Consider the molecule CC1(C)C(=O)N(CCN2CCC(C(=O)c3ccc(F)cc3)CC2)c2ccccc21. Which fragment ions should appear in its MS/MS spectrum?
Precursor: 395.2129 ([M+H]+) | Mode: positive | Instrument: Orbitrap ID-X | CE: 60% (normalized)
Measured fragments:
large: [160.1121 [C11H14N+],188.1071 [C12H14NO+]]
medium: [145.0887 [C10H11N+],118.0652 [C8H8N+],173.0838 [C11H11NO+],131.0730 [C9H9N+],132.0808 [C9H10N+]]
small: [144.0810 [C10H10N+],123.0241 [C7H4FO+],234.1293 [C14H17FNO+],130.0653 [C9H8N+]]
